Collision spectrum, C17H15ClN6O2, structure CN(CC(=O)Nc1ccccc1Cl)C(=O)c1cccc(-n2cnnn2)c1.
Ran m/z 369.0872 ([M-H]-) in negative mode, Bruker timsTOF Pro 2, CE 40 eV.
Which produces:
m/z,RA [%]
116.038,73
117.047,17
126.012,71
129.046,40
186.067,100
188.083,23
199.039,41
214.062,42
